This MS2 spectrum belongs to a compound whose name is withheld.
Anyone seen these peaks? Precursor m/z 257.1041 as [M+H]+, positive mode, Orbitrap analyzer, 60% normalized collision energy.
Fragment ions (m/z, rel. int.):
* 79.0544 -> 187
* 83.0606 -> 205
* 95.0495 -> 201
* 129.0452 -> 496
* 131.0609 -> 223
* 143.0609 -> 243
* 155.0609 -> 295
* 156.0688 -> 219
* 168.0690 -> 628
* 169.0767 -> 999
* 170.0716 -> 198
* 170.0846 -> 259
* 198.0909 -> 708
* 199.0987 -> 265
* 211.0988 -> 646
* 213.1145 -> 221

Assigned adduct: [M+H]+. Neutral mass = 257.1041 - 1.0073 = 256.0968 Da.
Only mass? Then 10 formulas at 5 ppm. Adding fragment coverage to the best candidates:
C10H13FN4O3 -1.3 ppm, 14%
C13H12N4O2 +3.1 ppm, 100%
C11H17N2O3P -3.3 ppm, 14%
C9H17FO7 +3.9 ppm, 31%
C12H17ClN2O2 -4.0 ppm, 10%
Note: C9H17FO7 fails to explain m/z 129.0452, but C13H12N4O2 accounts for it as C8H5N2+.
Best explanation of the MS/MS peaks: C13H12N4O2 (+3.1 ppm, RDBE 10).
Diagnostic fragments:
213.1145 C12H13N4+, loss of carbon dioxide (CO2)
211.0988 C12H11N4+, loss of formic acid (or H2O + CO) (CH2O2)
199.0987 C11H11N4+, loss of C2H2O2
143.0609 C9H7N2+, loss of C4H6N2O2
131.0609 C8H7N2+, loss of C5H6N2O2
129.0452 C8H5N2+, loss of C5H8N2O2
83.0606 C4H7N2+, loss of C9H6N2O2
Rough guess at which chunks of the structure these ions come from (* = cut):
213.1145 *Cn1c(-c2ccn(C)n2)nc2ccccc21
211.0988 *Cn1c(-c2ccn(C)n2)nc2ccccc21
199.0987 *n1c(-c2ccn(C)n2)nc2ccccc21
131.0609 *Cn1c(*)nc2ccccc21
Pretty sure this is Cn1ccc(-c2nc3ccccc3n2CC(=O)O)n1 - formula checks out as C13H12N4O2.
